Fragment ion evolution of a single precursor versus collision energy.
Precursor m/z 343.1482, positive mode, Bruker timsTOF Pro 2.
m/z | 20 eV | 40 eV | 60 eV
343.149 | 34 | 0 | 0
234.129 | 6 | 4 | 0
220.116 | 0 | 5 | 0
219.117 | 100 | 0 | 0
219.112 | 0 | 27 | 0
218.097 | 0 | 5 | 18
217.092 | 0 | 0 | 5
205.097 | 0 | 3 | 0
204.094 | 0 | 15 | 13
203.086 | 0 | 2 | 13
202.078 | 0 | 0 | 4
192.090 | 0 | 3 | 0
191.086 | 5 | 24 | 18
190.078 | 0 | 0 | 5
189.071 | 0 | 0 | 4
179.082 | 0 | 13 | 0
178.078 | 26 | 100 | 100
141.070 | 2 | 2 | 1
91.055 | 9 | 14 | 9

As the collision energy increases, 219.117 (C17H15+) gives way to 178.078 (C14H10+) as the dominant ion.
Which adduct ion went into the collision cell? [M+H]+. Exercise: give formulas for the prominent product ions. 219.117 C17H15+, 218.097 C16H12N+, 204.094 C16H12+, 203.086 C16H11+, 191.086 C15H11+, 178.078 C14H10+, 91.055 C7H7+. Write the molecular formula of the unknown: C19H22N2O2S. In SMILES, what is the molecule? CN(C)S(=O)(=O)NCC1CC2c3ccccc3C1c1ccccc12.
